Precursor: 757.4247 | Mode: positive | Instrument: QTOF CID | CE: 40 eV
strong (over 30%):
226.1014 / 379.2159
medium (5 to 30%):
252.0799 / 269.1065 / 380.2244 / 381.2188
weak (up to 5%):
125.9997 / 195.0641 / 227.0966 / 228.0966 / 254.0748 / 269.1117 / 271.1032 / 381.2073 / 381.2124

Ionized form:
[2M+H]+
Exact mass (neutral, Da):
378.2089
Molecular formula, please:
C19H30N4O2S
Calculated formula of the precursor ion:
C38H61N8O4S2+
Peak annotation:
379.2159 C19H31N4O2S+, 269.1065 C11H17N4O2S+, 252.0799 C11H14N3O2S+, 226.1014 C10H16N3OS+
SMILES:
Cc1ncsc1C(=O)NC1CCN(C(=O)NC2CCCCCCC2)CC1
